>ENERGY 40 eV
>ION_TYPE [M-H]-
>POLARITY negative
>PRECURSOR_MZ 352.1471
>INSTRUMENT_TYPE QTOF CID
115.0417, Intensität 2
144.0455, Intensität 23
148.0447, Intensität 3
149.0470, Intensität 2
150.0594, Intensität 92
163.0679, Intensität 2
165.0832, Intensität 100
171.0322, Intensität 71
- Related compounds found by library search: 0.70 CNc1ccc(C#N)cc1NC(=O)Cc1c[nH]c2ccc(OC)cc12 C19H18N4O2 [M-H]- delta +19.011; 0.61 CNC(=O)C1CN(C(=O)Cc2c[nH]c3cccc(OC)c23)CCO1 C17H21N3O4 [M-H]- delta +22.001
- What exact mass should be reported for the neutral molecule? 353.1540
- Best-fit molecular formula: C20H20FN3O2
- Assign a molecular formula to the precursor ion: C20H19FN3O2-
- Which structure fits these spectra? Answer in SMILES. COc1cccc2[nH]cc(CC(=O)N3CCN(C)c4ccc(F)cc43)c12
